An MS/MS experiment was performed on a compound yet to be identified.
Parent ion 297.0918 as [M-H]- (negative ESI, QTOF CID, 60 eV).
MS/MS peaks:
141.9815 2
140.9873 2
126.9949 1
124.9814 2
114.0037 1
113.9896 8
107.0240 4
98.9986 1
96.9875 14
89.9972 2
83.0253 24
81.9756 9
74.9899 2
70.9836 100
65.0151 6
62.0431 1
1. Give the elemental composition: C13H18N2O4S
2. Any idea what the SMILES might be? COC1CCCCC1OC(=O)c1csc(NC(C)=O)n1
